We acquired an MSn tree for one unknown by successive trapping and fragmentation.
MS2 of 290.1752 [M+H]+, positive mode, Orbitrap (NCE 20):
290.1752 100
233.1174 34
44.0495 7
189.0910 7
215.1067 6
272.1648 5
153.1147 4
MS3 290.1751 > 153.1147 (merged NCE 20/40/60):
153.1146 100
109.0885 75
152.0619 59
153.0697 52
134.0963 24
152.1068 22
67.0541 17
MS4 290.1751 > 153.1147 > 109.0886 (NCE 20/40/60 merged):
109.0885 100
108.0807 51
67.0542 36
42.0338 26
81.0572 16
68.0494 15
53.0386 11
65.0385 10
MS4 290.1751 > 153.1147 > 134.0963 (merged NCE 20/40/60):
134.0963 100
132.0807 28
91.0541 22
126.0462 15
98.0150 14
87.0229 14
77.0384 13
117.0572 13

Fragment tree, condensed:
C17H24NO3+ -(C8H9O2)-> C9H15NO+ -(C2H4O)-> C7H11N+
C17H24NO3+ -(C8H9O2)-> C9H15NO+ -(H3O)-> C9H12N+
Which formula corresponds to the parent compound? C17H23NO3. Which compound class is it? Alkaloids and derivatives > Amaryllidaceae alkaloids. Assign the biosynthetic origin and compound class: Alkaloids; Tyrosine alkaloids. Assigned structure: COc1ccc2c3c1OC1CC(O)CCC31CCN(C)C2. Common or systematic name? Lycoramine. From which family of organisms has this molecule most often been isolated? Amaryllidaceae.
